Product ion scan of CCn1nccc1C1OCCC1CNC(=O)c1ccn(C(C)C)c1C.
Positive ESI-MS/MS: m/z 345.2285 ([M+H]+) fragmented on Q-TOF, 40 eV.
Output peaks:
major (> 30 %): 108.045 [C6H6NO+],150.092 [C9H12NO+],167.118 [C9H15N2O+]. minor (≤ 5 %): 121.077 [C7H9N2+],137.108 [C8H13N2+],149.108 [C9H13N2+].
Collision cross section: 183.9
